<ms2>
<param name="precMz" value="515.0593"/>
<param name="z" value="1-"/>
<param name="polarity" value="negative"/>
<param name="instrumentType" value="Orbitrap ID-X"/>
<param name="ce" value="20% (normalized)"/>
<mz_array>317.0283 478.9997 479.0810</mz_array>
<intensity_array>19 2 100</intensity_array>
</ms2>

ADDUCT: [M+Cl]-
NEUTRAL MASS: 480.0904
FORMULA: C21H20O13
RDBE: 12
NP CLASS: Shikimates and Phenylpropanoids; Flavonoids; Flavonols
SMILES: O=c1c(O)c(-c2ccc(O)c(O)c2)oc2cc(OC3OC(CO)C(O)C(O)C3O)c(O)c(O)c12
NAME: Quercetagitrin
REPORTED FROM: Tagetes erecta, Achillea biebersteinii, Tagetes patula, Tagetes lucida and 5 more
